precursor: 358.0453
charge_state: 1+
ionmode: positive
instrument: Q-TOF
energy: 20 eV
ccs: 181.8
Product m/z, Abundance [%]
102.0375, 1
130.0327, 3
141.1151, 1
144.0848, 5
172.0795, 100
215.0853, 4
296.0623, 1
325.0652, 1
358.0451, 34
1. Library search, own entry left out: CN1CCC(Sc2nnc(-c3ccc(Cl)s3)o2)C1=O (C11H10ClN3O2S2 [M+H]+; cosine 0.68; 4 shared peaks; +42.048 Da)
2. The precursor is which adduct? [M+H]+
3. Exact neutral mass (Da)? 357.0372
4. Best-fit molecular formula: C14H16ClN3O2S2
5. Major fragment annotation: 172.0795 C8H14NOS+; 144.0848 C7H14NS+; 130.0327 C5H8NOS+
6. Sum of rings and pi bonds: 8
7. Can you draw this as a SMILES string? CC(C)N1CCCC(Sc2nnc(-c3ccc(Cl)s3)o2)C1=O
